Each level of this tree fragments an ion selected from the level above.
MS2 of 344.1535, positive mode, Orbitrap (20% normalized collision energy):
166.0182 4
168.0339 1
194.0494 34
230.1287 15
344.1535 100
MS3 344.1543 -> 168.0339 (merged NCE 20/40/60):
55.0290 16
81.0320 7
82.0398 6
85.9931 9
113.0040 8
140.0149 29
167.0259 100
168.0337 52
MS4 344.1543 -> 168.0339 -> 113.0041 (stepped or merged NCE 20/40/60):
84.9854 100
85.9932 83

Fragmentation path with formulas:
C17H22N5OS+ -(C12H16O)-> C5H6N5S+
1. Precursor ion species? [M+H]+
2. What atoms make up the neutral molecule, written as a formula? C17H21N5OS
3. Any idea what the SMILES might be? Cc1ccc(C(C)C)c(OCCSc2nc3ncnc(N)c3[nH]2)c1
